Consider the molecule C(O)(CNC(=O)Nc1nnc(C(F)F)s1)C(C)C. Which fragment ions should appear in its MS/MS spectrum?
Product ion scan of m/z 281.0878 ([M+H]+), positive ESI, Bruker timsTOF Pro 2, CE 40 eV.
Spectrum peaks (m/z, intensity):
(152.010, 100)
(177.989, 45)
(132.004, 13)
(157.983, 6)
(73.020, 6)
(154.005, 5)
(85.970, 3)
CCS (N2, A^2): 158.8
